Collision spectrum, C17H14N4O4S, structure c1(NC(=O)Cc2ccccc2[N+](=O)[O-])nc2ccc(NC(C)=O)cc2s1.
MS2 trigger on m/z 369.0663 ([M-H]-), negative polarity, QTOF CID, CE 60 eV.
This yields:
90.0350, 33 | 93.0347, 9 | 136.0099, 26 | 136.0393, 27 | 162.0145, 22 | 164.0051, 100 | 179.0278, 84 | 188.9989, 25.
CCS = 192.1
